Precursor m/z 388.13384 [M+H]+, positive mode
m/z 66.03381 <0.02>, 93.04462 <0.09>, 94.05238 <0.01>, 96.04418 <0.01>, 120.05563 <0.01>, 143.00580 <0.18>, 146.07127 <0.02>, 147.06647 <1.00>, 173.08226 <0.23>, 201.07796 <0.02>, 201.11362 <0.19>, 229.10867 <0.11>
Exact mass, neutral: 387.1262. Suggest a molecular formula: C19H19ClFN5O. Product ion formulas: 229.10867 C12H13N4O+; 201.11362 C11H13N4+; 173.08226 C9H9N4+; 147.06647 C7H7N4+; 143.00580 C7H5ClF+. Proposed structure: O=C(NCc1ccc(F)c(Cl)c1)C1CCN(c2nnc3ccccn23)CC1. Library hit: N-[(3-CHLORO-4-FLUOROPHENYL)METHYL]-1-{[1,2,4]TRIAZOLO[4,3-A]PYRIDIN-3-YL}PIPERIDINE-4-CARBOXAMIDE. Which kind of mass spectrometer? Orbitrap ID-X. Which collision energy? NCE 60.
